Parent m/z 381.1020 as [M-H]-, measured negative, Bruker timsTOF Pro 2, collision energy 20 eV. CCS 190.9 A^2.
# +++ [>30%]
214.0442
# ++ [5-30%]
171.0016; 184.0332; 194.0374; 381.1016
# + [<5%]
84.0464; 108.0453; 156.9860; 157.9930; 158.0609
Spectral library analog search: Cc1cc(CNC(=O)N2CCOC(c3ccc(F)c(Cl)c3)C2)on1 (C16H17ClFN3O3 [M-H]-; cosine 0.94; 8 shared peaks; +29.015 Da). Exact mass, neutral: 382.1096. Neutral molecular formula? C18H20ClFN2O4. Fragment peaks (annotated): 214.0442 C10H10ClFNO-, 194.0374 C10H9ClNO-, 184.0332 C9H8ClFN-, 171.0016 C8H5ClFO-, 156.9860 C7H3ClFO-. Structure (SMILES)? COCC(NC(=O)N1CCOC(c2ccc(F)c(Cl)c2)C1)c1ccco1.
